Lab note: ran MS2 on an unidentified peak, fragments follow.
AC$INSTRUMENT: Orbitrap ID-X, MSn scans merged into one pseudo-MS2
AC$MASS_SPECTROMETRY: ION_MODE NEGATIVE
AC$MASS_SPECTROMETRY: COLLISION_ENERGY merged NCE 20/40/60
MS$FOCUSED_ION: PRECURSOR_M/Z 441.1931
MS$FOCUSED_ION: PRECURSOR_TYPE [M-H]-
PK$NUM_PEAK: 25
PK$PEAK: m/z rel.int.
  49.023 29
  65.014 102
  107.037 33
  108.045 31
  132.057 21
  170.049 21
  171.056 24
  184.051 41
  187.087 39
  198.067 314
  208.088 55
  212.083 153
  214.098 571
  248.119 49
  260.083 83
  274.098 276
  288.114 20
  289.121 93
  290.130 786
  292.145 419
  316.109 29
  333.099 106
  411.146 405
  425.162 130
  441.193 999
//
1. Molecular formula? C26H26N4O3
2. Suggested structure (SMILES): COc1cccc(NC(=O)c2cnn3c2NC2=C(C(=O)CC(C)(C)C2)C3c2ccccc2)c1
